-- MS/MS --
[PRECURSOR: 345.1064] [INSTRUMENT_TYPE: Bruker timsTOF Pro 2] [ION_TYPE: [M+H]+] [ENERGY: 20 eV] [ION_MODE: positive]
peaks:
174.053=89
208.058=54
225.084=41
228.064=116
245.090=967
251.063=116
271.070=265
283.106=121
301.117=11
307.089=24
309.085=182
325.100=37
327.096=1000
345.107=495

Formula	C15H15F3N2O4
Groups	carboxylic acid, amide, lactam, benzene ring, trifluoromethyl
Smiles	CC(C(=O)O)C(=O)NC1CCN(c2ccccc2C(F)(F)F)C1=O
